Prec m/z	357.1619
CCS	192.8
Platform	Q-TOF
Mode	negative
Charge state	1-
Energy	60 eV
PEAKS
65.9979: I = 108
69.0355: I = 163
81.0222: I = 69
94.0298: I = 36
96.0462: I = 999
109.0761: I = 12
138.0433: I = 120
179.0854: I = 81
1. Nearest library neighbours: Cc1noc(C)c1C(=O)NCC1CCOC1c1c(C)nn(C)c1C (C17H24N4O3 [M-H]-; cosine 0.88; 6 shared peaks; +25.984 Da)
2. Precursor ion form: [M-H]-
3. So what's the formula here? C23H22N2O2
4. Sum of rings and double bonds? 14
5. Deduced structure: Cc1noc(C)c1C(=O)NCC1CC2c3ccccc3C1c1ccccc12
